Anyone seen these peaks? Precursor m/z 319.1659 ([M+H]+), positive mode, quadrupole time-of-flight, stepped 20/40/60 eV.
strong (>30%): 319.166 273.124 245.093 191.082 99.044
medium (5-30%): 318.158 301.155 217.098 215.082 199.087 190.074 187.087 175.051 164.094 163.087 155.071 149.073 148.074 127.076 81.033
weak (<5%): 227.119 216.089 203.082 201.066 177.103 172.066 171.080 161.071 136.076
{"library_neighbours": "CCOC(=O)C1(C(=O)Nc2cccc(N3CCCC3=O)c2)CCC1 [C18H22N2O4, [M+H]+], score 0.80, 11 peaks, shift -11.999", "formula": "C17H22N2O4", "fragments": "273.124 C15H17N2O3+; 245.093 C13H13N2O3+; 191.082 C10H11N2O2+; 164.094 C9H12N2O+; 99.044 C5H7O2+", "smiles": "CCOC(=O)C1(C(=O)Nc2ccc3c(c2)N(C)CCO3)CCC1", "name": "ethyl 1-[(4-methyl-3,4-dihydro-2H-1,4-benzoxazin-6-yl)carbamoyl]cyclobutane-1-carboxylate"}
